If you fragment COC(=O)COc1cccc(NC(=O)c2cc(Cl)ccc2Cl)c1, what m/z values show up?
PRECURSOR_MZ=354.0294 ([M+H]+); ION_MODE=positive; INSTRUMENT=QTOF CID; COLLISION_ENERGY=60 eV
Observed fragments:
Intense [>30%]: 144.961 [C6H3Cl2+] / 172.956 [C7H3Cl2O+]
Moderate [5-30%]: 108.984 [C6H2Cl+] / 174.964
Collision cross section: 176.8
